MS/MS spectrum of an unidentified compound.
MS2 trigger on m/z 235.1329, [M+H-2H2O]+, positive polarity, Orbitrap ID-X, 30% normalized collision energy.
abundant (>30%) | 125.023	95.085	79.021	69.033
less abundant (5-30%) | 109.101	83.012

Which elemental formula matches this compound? C14H22O5
Write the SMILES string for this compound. Cc1c(O)cc(CC(O)C(C)C(O)C(C)C)oc1=O
